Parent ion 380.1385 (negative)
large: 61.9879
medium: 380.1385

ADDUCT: [M+Cl]-
CANDIDATE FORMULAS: C18H23N3O4 (+0.7 ppm), C14H27F3NO3P (+3.0 ppm), C12H24N7O3P (+3.7 ppm), C15H30ClF2NOS (-4.0 ppm), C17H28ClNO4 (-4.6 ppm); 24 CHNOPSFCl formulas within 5 ppm
FORMULA: C18H23N3O4
SMILES: C1C(CNC(C)=O)OCCN1C(=O)c1ccc2c(c1)CCC(=O)N2C
INSTRUMENT: Orbitrap ID-X
COLLISION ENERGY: stepped or merged NCE 15/20/60
